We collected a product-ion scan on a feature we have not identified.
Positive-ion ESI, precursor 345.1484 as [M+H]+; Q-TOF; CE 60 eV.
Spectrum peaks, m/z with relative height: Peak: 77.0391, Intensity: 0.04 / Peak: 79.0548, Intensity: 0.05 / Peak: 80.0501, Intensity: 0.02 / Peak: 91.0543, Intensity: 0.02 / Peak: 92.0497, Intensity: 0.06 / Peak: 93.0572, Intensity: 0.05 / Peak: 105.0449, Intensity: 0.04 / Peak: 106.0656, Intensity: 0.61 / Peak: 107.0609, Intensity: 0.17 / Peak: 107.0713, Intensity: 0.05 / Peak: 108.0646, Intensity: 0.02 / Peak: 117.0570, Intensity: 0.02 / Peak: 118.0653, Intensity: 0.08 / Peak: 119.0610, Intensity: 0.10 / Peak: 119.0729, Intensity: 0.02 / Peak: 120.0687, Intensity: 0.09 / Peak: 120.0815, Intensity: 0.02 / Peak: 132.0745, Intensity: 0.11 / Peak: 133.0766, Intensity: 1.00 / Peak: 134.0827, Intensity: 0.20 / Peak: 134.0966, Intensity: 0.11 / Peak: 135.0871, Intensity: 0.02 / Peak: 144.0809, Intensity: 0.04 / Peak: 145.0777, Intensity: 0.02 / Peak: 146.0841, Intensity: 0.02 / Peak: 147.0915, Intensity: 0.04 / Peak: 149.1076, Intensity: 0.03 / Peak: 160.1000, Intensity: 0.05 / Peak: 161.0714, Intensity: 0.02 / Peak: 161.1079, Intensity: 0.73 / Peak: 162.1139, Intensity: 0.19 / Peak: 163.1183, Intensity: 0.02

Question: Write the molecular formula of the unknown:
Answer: C18H21ClN4O
Question: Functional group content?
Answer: amide, aniline nitrogen, benzene ring, pyridine, pyrrolidine, aryl chloride
Question: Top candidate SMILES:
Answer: CC(=O)Nc1cc(NCc2ccc(N3CCCC3)nc2)ccc1Cl
